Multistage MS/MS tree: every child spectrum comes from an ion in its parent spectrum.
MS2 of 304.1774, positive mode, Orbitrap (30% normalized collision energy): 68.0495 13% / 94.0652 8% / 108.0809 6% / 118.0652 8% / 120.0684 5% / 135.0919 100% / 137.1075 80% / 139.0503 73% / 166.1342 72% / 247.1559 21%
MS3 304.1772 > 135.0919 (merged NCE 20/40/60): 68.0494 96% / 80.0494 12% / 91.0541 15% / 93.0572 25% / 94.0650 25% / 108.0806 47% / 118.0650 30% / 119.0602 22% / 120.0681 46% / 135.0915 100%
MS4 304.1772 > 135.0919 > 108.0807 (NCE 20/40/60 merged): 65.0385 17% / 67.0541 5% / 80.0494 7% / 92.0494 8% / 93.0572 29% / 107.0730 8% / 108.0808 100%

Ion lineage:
C15H22N5O2+ -(C7H11N3O2)-> C8H11N2+ -(CHN)-> C7H10N+
adduct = [M+H]+
formula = C15H21N5O2
smiles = Cc1nc(NC(=O)N(C)Cc2cnc(C(C)C)nc2)oc1C
